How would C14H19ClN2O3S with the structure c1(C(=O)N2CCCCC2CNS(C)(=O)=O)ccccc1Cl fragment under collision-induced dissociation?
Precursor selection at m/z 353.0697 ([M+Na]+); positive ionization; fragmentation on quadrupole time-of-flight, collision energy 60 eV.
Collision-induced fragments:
236.089:3 172.013:3 140.999:4[C4H6NaO2S+] 140.988:5 138.995:100[C7H4ClO+] 129.079:3 129.073:6 128.063:7 119.069:3 119.062:5 119.059:4 112.992:3 111.000:10[C6H4Cl+] 103.056:5 99.056:3 81.034:4[C5H5O+] 75.024:3[C6H3+] 74.015:3[C6H2+]
Ion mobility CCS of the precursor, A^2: 174.5
